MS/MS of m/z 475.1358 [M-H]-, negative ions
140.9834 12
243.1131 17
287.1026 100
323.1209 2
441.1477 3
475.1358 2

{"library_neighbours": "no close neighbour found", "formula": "C23H28N2O5S2", "fragments": "441.1477 C23H25N2O5S-, 287.1026 C15H15N2O4-, 243.1131 C14H15N2O2-, 140.9834 C6H5S2-", "rdbe": "11", "class": "Amino acids, peptides, and analogues", "groups": "carboxylic acid, ester, lactam, secondary amine, thioether, benzene ring, thiophene", "name": "Temocapril", "smiles": "CCOC(=O)C(CCc1ccccc1)NC1CSC(c2cccs2)CN(CC(=O)O)C1=O", "instrument": "Orbitrap ID-X", "collision_energy": "15% (normalized)"}
